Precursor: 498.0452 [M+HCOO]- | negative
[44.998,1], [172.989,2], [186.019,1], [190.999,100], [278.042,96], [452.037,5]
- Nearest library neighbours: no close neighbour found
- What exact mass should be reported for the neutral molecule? 453.0469
- Possible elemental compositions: C18H13F6NO4S (+0.1 ppm), C14H12F4N5O6P (+1.9 ppm), C19H15ClF2N3O4P (+2.9 ppm), C13H16F5N3O5S2 (+4.1 ppm), C20H17ClFNO6S (+4.6 ppm); 181 CHNOPSFCl formulas within 5 ppm
- What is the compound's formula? C18H13F6NO4S
- Name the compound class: Diphenylethers
- Resolved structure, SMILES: N#Cc1c(Oc2cccc(OS(=O)(=O)CCCC(F)(F)F)c2)cccc1C(F)(F)F
- Name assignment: BAY 59-3074
- Which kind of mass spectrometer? Orbitrap ID-X
- CE: NCE 20
